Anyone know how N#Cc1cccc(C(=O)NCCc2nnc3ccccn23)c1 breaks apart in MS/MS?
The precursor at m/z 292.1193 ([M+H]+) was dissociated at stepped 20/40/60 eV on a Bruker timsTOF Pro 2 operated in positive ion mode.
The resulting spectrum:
MAJOR: 146.072 [C8H8N3+] / 292.120 [C16H14N5O+]
MODERATE: 93.045 / 102.034 [C7H4N+] / 130.031
MINOR: 274.110 [C16H12N5+]
